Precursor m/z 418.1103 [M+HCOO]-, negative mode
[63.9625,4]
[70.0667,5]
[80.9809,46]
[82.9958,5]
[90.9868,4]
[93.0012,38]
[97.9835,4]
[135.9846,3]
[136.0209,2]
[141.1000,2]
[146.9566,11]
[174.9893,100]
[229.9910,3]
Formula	C15H23N3O4S2
Fragments	174.9893 C6H7O2S2-, 146.9566 C4H3O2S2-, 93.0012 C2H5O2S-, 82.9958 C4H3S-, 80.9809 C4HS-
Groups	amide; sulfone; urea; thiophene
Smiles	C(C)(=O)N1CCCN(C(=O)NCc2ccc(S(=O)(=O)CC)s2)CC1
Instrument	Bruker timsTOF Pro 2
Collision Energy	60 eV
Ccs	271.6
